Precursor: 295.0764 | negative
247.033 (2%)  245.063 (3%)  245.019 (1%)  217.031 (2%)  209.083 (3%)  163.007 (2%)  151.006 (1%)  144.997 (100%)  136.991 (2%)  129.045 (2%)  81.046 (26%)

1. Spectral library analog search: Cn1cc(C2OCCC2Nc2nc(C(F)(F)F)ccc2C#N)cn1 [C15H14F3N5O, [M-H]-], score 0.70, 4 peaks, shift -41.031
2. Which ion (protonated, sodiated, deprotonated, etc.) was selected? [M-H]-
3. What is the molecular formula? C13H14ClFN4O
4. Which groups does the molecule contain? pyridine, pyrazole, aryl fluoride, aryl chloride
5. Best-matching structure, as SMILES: Cn1nccc1C1OCCC1Nc1ncc(Cl)cc1F
6. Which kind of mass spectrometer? Bruker timsTOF Pro 2
7. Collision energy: 40 eV
8. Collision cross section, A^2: 164.2
